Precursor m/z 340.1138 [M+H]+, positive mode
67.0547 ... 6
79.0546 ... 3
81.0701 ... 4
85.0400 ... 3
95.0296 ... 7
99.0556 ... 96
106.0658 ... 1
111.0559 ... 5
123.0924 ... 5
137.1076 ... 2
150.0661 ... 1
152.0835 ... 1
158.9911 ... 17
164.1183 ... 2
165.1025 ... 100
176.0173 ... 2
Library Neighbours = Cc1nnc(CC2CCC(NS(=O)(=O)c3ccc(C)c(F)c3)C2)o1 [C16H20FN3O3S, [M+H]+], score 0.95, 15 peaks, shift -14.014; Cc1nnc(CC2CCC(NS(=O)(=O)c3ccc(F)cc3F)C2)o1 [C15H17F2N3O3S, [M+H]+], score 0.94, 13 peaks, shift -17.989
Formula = C15H18FN3O3S
Fragments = 165.1025 C9H13N2O+, 158.9911 C6H4FO2S+, 99.0556 C4H7N2O+, 95.0296 C6H4F+, 81.0701 C6H9+, 67.0547 C5H7+
Rdbe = 8
Smiles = c1ccc(S(=O)(=O)NC2CCC(Cc3nnc(C)o3)C2)c(F)c1
Name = 2-fluoro-N-[(1S,3R)-3-[(5-methyl-1,3,4-oxadiazol-2-yl)methyl]cyclopentyl]benzene-1-sulfonamide
Instrument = Bruker timsTOF Pro 2
Collision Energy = 40 eV
